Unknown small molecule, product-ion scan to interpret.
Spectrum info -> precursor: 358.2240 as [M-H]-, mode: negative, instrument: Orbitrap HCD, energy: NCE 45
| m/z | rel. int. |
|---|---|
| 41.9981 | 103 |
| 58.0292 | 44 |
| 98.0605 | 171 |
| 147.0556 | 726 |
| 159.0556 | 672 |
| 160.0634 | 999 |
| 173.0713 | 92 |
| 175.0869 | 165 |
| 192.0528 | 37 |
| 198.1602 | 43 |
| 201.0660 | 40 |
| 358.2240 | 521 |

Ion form [M-H]-; neutral M computed as 358.2240 + 1.0073 = 359.2313.
Considering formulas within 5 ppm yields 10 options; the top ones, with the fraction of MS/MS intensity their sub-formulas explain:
C14H29F4N5O +1.3 ppm, 13%
C18H33NO6 +1.4 ppm, 10%
C19H29N5O2 -2.4 ppm, 100%
C10H31FN9O2P -2.7 ppm, 12%
Formula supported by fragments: C19H29N5O2, -2.4 ppm, RDBE 8.
Candidate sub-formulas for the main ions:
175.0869 C10H11N2O-, loss of C9H17N3O
173.0713 C10H9N2O-, loss of C9H19N3O
159.0556 C9H7N2O-, loss of C10H21N3O
147.0556 C8H7N2O-, loss of C11H21N3O
98.0605 C5H8NO-, loss of C14H20N4O
58.0292 C2H4NO-, loss of C17H24N4O
41.9981 CNO-, loss of C18H28N4O; cyanate
Verdict: C(CC(=O)NCC(C)N1CCN(C)CC1)c1c(C)[nH]c(=O)c(C#N)c1C (formula C19H29N5O2).
